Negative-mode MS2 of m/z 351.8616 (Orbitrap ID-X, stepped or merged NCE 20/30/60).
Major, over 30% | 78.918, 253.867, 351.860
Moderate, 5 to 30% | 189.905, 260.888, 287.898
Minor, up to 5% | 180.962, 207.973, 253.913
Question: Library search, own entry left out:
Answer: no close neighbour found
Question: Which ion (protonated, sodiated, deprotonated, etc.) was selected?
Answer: [M-H]-
Question: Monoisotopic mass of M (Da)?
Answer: 352.8695
Question: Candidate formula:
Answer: C8H5BrClN3O2S2
Question: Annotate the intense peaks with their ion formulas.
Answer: 253.867 C5H2BrClNO2S-; 189.905 C5H2BrClN-; 78.918 Br-
Question: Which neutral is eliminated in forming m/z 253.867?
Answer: C3H2N2S
Question: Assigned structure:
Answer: O=S(=O)(Nc1nccs1)c1cnc(Cl)c(Br)c1
